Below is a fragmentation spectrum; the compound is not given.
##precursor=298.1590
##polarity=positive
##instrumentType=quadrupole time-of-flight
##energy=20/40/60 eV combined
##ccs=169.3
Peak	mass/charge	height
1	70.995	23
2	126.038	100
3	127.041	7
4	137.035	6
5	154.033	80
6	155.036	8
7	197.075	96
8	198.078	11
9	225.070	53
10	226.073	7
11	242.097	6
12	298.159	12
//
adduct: [M+H]+
precursor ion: C14H24N3O2S+
neutral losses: C4H8 (butene) to 242.097
formula: C14H23N3O2S
smiles: CCc1nc(CC(=O)NC(C)C(=O)NC(C)(C)C)cs1
